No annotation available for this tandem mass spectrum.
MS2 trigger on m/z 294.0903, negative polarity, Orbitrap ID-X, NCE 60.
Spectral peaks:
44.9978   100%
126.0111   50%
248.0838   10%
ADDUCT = [M+HCOO]-
FRAGMENTS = 248.0838 C14H15ClNO-, 126.0111 C6H5ClN-
FORMULA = C14H16ClNO
RDBE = 7
SMILES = O=C(Nc1cccc(Cl)c1)C1C2CCCCC21
